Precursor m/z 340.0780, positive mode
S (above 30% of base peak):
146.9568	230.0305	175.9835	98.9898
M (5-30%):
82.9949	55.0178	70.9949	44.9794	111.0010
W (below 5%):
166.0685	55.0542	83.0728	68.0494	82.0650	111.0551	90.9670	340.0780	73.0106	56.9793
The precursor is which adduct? [M+H]+. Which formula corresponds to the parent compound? C14H17N3O3S2. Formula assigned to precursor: C14H18N3O3S2+. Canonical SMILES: Cc1ccc(OC2CCCN(S(=O)(=O)c3cccs3)C2)nn1. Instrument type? Orbitrap ID-X, MSn scans merged into one pseudo-MS2. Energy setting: merged NCE 15/20/40/60.
